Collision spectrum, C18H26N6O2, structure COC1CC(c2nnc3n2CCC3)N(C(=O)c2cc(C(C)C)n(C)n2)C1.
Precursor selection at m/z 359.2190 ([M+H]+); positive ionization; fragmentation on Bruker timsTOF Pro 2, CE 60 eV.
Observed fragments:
strong (>30%): 151.087 [C8H11N2O+]
medium (5-30%): 108.069 [C6H8N2+] 136.064
weak (<5%): 110.072 [C5H8N3+]
CCS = 192.9
